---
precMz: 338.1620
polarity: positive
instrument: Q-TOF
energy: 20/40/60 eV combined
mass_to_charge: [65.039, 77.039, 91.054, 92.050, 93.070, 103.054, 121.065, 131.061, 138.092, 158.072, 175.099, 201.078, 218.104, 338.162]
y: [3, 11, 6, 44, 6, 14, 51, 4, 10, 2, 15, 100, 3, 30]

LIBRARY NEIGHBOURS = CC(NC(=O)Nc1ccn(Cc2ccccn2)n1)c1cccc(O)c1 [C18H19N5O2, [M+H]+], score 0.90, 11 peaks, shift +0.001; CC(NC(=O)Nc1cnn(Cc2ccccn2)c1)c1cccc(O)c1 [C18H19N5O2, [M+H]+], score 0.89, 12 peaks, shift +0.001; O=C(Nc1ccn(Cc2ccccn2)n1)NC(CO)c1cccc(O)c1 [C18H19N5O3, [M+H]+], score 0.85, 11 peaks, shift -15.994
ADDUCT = [M+H]+
FORMULA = C18H19N5O2
DIAGNOSTIC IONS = 91.054 = benzyl/tropylium, 77.039 = phenyl
SMILES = O=C(NCCc1ccccc1O)Nc1ccn(Cc2ccccn2)n1
